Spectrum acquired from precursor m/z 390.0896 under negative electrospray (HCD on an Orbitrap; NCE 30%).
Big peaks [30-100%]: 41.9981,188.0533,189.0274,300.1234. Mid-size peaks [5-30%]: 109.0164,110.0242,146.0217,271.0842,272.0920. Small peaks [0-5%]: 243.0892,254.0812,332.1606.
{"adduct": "[M-H]-", "formula": "C19H16F3N3OS", "smiles": "Cc1sc(CCNC(=O)c2ccc(C(F)(F)F)nc2)nc1-c1ccccc1"}
